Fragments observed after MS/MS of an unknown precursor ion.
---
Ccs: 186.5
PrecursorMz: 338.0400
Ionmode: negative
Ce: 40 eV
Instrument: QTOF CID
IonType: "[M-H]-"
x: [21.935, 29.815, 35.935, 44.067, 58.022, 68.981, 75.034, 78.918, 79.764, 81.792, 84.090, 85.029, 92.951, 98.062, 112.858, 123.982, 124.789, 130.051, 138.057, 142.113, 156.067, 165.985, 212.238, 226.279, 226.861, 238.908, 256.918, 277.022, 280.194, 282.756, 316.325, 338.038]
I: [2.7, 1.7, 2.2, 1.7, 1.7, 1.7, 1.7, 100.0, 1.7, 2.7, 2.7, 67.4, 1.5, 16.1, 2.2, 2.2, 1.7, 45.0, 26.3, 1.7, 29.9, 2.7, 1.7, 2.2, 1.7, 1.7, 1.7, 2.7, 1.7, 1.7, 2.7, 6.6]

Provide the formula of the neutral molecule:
C15H18BrNO3
List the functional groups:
amide, alcohol, benzene ring, aryl bromide
Top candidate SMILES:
C1(c2ccc(Br)cc2)CC(NC(=O)C2(O)CCOC2)C1
